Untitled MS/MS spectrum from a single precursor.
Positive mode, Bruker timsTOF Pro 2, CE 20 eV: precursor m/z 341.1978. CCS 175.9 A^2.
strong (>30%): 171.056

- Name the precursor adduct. [M+H]+
- Formula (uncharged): C19H24N4O2
- Which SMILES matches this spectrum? CC(C)(C)C(=O)N1CCN(C(=O)c2ccccc2-n2cccn2)CC1
